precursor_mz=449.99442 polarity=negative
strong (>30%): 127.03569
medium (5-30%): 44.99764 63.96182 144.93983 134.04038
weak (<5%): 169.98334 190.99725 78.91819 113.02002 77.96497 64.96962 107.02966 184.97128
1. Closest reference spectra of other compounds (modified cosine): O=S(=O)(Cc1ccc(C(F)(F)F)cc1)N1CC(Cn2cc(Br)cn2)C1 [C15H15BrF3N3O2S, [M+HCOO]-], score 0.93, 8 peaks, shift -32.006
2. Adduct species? [M+HCOO]-
3. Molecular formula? C14H14BrF2N3O2S
4. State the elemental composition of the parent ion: C15H15BrF2N3O4S-
5. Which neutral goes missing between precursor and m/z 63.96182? C15H15BrF2N3O2
6. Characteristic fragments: 78.91819 = bromide
7. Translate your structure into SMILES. C(C1CN(S(=O)(=O)Cc2cc(F)ccc2F)C1)n1cc(Br)cn1
8. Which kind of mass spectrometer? Orbitrap ID-X
9. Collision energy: NCE 60
